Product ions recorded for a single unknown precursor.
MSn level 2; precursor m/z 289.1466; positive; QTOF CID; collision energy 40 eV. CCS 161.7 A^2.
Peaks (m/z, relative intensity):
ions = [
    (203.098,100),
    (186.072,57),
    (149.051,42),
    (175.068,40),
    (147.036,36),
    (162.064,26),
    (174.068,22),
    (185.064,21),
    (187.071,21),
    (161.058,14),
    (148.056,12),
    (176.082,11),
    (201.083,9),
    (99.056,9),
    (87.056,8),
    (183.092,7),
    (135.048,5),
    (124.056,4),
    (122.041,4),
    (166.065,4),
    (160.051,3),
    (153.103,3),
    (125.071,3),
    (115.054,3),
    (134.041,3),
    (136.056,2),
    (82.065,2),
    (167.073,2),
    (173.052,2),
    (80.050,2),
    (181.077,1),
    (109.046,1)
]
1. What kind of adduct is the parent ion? [M+H]+
2. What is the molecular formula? C15H17FN4O
3. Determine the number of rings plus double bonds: 9
4. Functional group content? aniline nitrogen, nitrile, urea, benzene ring, piperidine, aryl fluoride
5. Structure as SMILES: N#Cc1c(F)cccc1N1CCCC(N2CCNC2=O)C1
